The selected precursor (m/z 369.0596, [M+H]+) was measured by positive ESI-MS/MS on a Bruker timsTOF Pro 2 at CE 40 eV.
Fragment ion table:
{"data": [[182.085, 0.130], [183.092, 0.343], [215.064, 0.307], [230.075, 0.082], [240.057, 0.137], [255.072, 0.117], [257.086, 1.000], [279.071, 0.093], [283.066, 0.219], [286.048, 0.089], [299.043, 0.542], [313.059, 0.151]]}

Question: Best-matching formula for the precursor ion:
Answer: C16H13N6OS2+
Question: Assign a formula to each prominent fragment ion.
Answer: 283.066 C14H11N4OS+; 257.086 C13H13N4S+; 255.072 C13H11N4S+
Question: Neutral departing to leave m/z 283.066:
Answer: C2H2N2S
Question: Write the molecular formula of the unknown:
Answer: C16H12N6OS2
Question: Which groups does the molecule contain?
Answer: amide; benzene ring; imidazole; thiazole
Question: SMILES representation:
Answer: Cn1ccnc1-c1sc(NC(=O)c2cnns2)nc1-c1ccccc1
